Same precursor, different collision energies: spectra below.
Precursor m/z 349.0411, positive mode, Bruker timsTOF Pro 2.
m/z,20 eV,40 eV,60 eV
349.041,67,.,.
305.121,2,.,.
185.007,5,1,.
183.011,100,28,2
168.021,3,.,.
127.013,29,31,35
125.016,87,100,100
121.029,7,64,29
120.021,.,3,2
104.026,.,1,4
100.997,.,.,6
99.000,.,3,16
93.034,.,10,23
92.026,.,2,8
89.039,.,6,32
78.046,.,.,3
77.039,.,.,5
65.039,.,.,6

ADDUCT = [M+H]+
FRAGMENTS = 125.016 C7H6Cl+, 89.039 C7H5+
FORMULA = C16H13ClN2O3S
NAME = 3-[(2-chlorophenyl)methyl]-5-(4-methanesulfonylphenyl)-1,2,4-oxadiazole
SMILES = CS(=O)(=O)c1ccc(-c2nc(Cc3ccccc3Cl)no2)cc1
